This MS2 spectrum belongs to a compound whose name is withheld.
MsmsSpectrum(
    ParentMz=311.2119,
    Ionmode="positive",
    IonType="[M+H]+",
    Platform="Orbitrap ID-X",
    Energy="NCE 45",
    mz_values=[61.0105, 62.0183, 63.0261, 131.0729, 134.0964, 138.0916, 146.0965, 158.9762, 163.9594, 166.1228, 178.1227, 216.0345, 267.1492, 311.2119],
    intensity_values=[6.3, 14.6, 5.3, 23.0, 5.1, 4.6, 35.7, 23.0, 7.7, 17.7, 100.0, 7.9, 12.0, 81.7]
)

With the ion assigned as [M+H]+, the free molecule has mass 311.2119 - 1.0073 = 310.2046.
At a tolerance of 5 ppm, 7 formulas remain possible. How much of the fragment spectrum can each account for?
C20H26N2O +0.4 ppm, 75%
C10H24F2N8O +1.6 ppm, 51%
C12H30N4O3S +2.5 ppm, 15%
C17H27FN2O2 -3.3 ppm, 71%
Formula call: C20H26N2O | +0.4 ppm | RDBE 9
Candidate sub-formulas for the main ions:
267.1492 C17H19N2O+, loss of C3H8
166.1228 C10H16NO+, loss of C10H11N
146.0965 C10H12N+, loss of C10H15NO
138.0916 C8H12NO+, loss of C12H15N
134.0964 C9H12N+, loss of C11H15NO
131.0729 C9H9N+, loss of C11H18NO
Which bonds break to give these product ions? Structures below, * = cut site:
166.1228 *c1ccc(N(CC)CC)cc1O
146.0965 *C=Nc1c(C)cc(C)cc1C
What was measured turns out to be CCN(CC)c1ccc(C=Nc2c(C)cc(C)cc2C)c(O)c1, i.e. C20H26N2O.
